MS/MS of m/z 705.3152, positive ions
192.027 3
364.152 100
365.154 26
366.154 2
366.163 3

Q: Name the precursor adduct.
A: [2M+Na]+
Q: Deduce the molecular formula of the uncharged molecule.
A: C20H23NO4
Q: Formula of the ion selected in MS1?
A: C40H46N2NaO8+
Q: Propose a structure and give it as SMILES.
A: CC(C)C1CCc2ccccc2C1NC(=O)c1ccoc1CC(=O)O
Q: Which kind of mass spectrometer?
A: Bruker timsTOF Pro 2
Q: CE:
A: 40 eV
Q: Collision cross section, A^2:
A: 262.3
